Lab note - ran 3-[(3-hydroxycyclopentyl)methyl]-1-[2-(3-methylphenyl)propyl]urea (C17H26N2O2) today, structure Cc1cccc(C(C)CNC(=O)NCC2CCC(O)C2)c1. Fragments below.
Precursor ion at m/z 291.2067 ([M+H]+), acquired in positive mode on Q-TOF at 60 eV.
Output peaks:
77.039:17 79.055:35 81.070:39 91.055:3 103.055:11 105.070:100
